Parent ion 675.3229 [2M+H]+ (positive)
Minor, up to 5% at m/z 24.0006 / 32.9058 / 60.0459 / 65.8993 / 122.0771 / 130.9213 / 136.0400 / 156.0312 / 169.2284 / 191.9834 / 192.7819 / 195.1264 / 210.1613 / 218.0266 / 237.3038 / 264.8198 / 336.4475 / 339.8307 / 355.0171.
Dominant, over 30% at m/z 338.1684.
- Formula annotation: C20H20FN3O
- Annotated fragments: 60.0459 C2H6NO+, 24.0006 C2+
- 2D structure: C1c2ccccc2CCC1(C)C(=O)NCc1nc2cc(F)ccc2[nH]1
- Instrument: Bruker timsTOF Pro 2
- CE: stepped 20/40/60 eV
- CCS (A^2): 242.8
